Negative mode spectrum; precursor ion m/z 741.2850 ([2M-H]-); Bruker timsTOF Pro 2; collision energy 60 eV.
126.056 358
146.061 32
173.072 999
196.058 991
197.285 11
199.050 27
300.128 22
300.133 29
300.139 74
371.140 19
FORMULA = C17H20F3N3O3
SMILES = CC(C)C(NC(=O)NCc1cc(=O)[nH]c2ccccc12)C(O)C(F)(F)F
